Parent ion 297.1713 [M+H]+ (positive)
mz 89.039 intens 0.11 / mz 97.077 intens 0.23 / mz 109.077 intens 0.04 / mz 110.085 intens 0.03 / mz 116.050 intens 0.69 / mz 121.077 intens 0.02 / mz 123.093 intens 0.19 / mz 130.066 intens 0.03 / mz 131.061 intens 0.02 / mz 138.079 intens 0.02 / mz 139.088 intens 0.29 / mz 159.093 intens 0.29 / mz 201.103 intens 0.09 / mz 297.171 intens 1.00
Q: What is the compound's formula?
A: C17H20N4O
Q: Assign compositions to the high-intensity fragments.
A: 159.093 C10H11N2+, 139.088 C7H11N2O+, 123.093 C7H11N2+, 116.050 C8H6N+, 97.077 C5H9N2+
Q: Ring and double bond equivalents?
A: 10
Q: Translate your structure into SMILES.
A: Cc1n[nH]c(C)c1C1COCCN1Cc1cccc(C#N)c1
Q: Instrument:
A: Bruker timsTOF Pro 2
Q: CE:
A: 20/40/60 eV combined
Q: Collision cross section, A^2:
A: 169.8
